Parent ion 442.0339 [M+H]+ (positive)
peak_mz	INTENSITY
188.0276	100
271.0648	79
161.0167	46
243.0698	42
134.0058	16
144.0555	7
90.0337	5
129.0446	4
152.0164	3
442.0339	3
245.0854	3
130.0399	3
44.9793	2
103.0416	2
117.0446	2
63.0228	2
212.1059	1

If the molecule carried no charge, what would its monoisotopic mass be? 441.0259. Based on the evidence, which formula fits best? C19H16BrN5OS. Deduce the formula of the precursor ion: C19H17BrN5OS+. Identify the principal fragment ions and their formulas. 271.0648 C13H11N4OS+, 243.0698 C12H11N4S+, 134.0058 C7H4NS+, 90.0337 C6H4N+. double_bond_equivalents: 14. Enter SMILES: CCc1nnc2c(SCC(=O)Nc3ccccc3Br)nc3ccccc3n12. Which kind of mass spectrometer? Orbitrap ID-X, MSn scans merged into one pseudo-MS2. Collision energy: stepped or merged NCE 20/30/40/60.
